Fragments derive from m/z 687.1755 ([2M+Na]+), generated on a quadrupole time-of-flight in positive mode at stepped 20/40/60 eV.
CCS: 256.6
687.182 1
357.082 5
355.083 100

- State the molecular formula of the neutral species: C17H17ClN2O3
- Unsaturation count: 10
